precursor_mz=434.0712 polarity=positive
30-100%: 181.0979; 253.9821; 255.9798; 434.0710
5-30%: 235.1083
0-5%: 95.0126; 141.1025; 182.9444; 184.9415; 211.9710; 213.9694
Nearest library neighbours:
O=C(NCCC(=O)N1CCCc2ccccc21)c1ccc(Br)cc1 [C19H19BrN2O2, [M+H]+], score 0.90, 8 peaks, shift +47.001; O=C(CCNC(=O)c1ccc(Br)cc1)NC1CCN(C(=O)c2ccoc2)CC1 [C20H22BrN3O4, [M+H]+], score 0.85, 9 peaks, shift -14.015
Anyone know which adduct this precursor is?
[M+H]+
What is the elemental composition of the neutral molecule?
C19H20BrN3O4
Determine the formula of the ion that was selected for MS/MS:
C19H21BrN3O4+
What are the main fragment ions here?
253.9821 C10H9BrNO2+, 235.1083 C12H15N2O3+, 182.9444 C7H4BrO+, 181.0979 C9H13N2O2+, 141.1025 C7H13N2O+
functional_groups:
amide, benzene ring, piperazine, furan, aryl bromide
Deduced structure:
O=C(NCCC(=O)N1CCN(C(=O)c2ccoc2)CC1)c1ccc(Br)cc1
MS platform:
Bruker timsTOF Pro 2
Which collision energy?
20 eV
Collision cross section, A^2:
194.5
